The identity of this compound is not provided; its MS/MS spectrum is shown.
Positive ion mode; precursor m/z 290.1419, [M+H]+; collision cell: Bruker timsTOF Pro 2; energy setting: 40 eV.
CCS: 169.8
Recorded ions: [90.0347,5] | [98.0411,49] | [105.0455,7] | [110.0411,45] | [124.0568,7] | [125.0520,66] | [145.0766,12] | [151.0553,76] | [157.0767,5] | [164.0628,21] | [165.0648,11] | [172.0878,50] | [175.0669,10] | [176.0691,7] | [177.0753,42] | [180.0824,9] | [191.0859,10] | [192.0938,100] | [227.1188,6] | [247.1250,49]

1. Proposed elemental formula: C14H16FN5O
2. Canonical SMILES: CC(C)C(=O)Nc1cc(-n2nnnc2C2CC2)ccc1F
3. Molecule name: N-[5-(5-cyclopropyl-1H-1,2,3,4-tetrazol-1-yl)-2-fluorophenyl]-2-methylpropanamide
